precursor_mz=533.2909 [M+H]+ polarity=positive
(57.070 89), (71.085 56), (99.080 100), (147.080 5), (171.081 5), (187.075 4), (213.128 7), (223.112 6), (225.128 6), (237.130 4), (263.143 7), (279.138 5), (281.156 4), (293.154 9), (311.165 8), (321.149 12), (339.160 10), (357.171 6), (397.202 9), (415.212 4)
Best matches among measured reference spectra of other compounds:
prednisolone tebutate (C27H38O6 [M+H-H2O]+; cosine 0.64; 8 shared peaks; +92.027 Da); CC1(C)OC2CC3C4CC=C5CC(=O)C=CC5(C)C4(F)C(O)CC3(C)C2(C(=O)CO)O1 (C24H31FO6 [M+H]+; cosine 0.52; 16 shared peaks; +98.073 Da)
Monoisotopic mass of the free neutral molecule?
532.2836
Possible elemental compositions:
C30H41FO7 (0.0 ppm), C20H46Cl2N8O2S (-1.0 ppm), C27H36N10S (-1.7 ppm), C24H47Cl2FN2O5 (-1.8 ppm), C18H39ClF2N10O4 (+4.5 ppm); 128 CHNOPSFCl formulas within 5 ppm
Which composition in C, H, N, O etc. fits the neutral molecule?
C30H41FO7
Assign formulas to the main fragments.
99.080 C6H11O+; 71.085 C5H11+; 57.070 C4H9+
Which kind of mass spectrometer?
Orbitrap ID-X
Collision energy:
30% (normalized)
